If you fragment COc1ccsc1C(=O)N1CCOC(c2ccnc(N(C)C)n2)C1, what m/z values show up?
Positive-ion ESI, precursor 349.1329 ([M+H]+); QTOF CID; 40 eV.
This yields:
- strong (> 30 %): 141.001 [C6H5O2S+]
- medium (5–30 %): 184.043 [C8H10NO2S+]	166.098 [C8H12N3O+]	169.020	125.978	140.017 [C6H6NOS+]
CCS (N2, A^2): 178.8
